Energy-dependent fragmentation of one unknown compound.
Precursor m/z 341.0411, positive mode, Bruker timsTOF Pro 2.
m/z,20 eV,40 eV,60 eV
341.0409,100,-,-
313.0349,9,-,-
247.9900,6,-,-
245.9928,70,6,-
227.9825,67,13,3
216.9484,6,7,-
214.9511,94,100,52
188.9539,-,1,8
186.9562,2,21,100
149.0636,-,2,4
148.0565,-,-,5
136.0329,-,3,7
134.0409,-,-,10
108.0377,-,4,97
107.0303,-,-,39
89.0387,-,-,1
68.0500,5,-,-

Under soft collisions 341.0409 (C13H15BrFN4O+) leads; under hard collisions 186.9562 (C7H5BrF+) leads.
adduct: [M+H]+
fragments: 245.9928 C9H10BrFNO+; 227.9825 C9H8BrFN+; 214.9511 C8H5BrFO+; 186.9562 C7H5BrF+; 134.0409 C8H5FN+; 108.0377 C7H5F+; 107.0303 C7H4F+
formula: C13H14BrFN4O
smiles: Cc1c(Br)ccc(F)c1C(=O)N(C)Cc1cn(C)nn1
